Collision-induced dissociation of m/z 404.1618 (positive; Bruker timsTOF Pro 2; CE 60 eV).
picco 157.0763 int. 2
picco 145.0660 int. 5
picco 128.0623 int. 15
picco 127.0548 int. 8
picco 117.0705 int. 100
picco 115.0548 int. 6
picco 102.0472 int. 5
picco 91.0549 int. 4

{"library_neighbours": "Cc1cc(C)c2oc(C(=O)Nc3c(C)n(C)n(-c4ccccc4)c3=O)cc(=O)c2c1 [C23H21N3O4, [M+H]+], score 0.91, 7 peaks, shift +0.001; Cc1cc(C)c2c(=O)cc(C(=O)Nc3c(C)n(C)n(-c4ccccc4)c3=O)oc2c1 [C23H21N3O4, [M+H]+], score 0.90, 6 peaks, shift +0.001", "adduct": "[M+H]+", "formula": "C23H21N3O4", "fragments": "128.0623 C10H8+, 127.0548 C10H7+, 117.0705 C9H9+", "groups": "amide; benzene ring; pyrazole", "smiles": "c1(=O)c(NC(=O)c2cc(=O)c3cc(CC)ccc3o2)c(C)n(C)n1-c1ccccc1"}
